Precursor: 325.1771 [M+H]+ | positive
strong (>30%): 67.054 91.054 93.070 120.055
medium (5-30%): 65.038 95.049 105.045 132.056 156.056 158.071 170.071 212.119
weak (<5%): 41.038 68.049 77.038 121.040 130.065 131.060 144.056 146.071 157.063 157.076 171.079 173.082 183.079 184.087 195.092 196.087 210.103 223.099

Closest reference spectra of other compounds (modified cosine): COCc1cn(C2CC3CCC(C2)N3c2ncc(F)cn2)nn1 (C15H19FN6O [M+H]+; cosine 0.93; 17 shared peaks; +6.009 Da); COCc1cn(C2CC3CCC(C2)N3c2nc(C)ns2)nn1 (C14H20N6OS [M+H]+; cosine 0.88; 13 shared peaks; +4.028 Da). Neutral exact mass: 324.1699. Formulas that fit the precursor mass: C17H20N6O (-0.1 ppm), C14H29O6P (-1.1 ppm), C12H20F4N6 (+3.9 ppm); 19 CHNOPSFCl formulas within 5 ppm. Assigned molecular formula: C17H20N6O. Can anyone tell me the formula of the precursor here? C17H21N6O+. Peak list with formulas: 132.056 C7H6N3+; 120.055 C6H6N3+; 93.070 C7H9+; 91.054 C7H7+; 67.054 C5H7+. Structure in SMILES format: COCc1cn(C2CC3CCC(C2)N3c2ncccc2C#N)nn1. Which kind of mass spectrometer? Orbitrap ID-X. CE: NCE 60.
